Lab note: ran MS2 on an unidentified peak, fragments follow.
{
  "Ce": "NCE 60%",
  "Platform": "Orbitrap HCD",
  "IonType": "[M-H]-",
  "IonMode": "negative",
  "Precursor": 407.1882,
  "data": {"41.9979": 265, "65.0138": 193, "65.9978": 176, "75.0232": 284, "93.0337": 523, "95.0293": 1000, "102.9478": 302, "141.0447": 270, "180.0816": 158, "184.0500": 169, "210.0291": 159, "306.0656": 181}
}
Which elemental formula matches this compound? C23H25FN4O2. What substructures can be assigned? amide, benzene ring, pyrazole, aryl fluoride. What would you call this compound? 5-{[(3-fluorophenyl)carbonyl]amino}-1-phenyl-N,N-dipropyl-1H-pyrazole-4-carboxamide. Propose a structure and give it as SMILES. CCCN(CCC)C(=O)c1cnn(-c2ccccc2)c1NC(=O)c1cccc(F)c1.
